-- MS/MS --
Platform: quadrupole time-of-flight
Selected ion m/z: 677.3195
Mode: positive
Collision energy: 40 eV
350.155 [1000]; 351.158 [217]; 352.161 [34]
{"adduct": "[2M+Na]+", "formula": "C17H23F2NO3"}
